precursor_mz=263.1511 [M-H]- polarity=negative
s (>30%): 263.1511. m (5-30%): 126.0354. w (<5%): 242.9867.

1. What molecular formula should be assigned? C13H20N4O2
2. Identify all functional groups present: amide, lactam, pyrazole
3. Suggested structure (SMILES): c1nn(CC(C)C)cc1NC(=O)C1CCNC(=O)C1
4. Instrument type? Orbitrap ID-X
5. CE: NCE 20
